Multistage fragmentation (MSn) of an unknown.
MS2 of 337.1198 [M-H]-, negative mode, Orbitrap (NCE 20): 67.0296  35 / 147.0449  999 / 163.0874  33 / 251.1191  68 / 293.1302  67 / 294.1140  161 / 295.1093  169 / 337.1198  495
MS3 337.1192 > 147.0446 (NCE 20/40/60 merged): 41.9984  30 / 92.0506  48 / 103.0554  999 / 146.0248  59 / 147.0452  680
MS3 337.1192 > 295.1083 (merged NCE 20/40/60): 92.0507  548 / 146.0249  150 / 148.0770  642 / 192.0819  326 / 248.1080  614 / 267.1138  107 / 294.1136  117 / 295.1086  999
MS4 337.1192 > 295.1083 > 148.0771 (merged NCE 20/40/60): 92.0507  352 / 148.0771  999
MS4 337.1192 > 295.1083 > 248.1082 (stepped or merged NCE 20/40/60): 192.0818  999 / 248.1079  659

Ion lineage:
C19H17N2O4- -(C10H10N2O2)-> C9H7O2-
C19H17N2O4- -(C2H2O)-> C17H15N2O3- -(C8H5NO2)-> C9H10NO-
C19H17N2O4- -(C2H2O)-> C17H15N2O3- -(HNO2)-> C17H14NO-
Formula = C19H18N2O4
Smiles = CCC(=O)Nc1ccc(NC(=O)CC2OC(=O)c3ccccc32)cc1
